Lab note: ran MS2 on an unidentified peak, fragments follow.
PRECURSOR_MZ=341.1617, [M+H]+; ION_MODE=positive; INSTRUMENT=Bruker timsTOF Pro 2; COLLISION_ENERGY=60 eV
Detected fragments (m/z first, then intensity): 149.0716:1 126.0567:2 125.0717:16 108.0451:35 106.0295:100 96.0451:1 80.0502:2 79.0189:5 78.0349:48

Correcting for [M+H]+, the parent compound comes out at 341.1617 - 1.0073 = 340.1544 Da.
We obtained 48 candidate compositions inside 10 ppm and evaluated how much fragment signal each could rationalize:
C11H20N10OS +0.6 ppm, 100%
C15H21FN4O4 -0.8 ppm, 100%
C16H25N2O4P -2.3 ppm, 100%
C18H20N4O3 +2.6 ppm, 100%
C17H25ClN2O3 -2.8 ppm, 100%
Coverage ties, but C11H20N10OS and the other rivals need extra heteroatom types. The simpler C18H20N4O3 is right (+2.6 ppm; RDBE 11).
The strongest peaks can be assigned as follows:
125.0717 C6H9N2O+, loss of C12H12N2O2
108.0451 C6H6NO+, loss of C12H15N3O2
106.0295 C6H4NO+, loss of C12H17N3O2
79.0189 C5H3O+, loss of C13H18N4O2
78.0349 C5H4N+, loss of C13H17N3O3
Fragment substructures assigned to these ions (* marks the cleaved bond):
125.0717 *NCc1cc(O*)ccn1
108.0451 *Cc1ccc(C#N)o1
106.0295 *Cc1ccc(C#N)o1
79.0189 *Cc1ccc(*)o1
We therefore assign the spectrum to CC(=O)NCc1cc(OC2CCN(Cc3ccc(C#N)o3)C2)ccn1, a compound of formula C18H20N4O3.
Note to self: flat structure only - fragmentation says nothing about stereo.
